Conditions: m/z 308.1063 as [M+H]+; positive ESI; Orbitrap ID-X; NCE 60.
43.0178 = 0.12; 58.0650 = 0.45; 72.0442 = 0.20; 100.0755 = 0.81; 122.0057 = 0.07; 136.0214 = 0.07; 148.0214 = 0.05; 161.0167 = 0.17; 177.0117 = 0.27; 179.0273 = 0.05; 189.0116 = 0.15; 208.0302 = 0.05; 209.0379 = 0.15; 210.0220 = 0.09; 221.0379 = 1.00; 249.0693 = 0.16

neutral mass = 307.0991
formula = C14H17N3O3S
rdbe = 8
smiles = COC(=O)c1cnc(NCCCNC(C)=O)c2ccsc12
